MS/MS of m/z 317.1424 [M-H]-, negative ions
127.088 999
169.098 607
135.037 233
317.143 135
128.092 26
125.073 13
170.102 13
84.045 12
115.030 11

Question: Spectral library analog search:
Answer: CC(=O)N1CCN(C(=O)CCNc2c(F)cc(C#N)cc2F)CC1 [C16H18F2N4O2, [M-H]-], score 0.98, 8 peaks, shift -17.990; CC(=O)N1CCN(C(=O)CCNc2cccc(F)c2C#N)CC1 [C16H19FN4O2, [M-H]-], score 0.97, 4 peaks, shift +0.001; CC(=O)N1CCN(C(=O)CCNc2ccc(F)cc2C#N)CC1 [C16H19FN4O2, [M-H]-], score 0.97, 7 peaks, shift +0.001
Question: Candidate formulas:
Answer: C16H19FN4O2 (+1.5 ppm), C12H24F2O7 (+2.1 ppm), C14H18F4N4 (+9.2 ppm); 39 CHNOPSFCl formulas within 10 ppm
Question: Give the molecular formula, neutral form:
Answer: C16H19FN4O2
Question: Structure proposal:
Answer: CC(=O)N1CCN(C(=O)CCNc2ccc(C#N)cc2F)CC1
Question: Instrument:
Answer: Bruker timsTOF Pro 2
Question: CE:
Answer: stepped 20/40/60 eV
Question: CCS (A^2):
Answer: 174.8
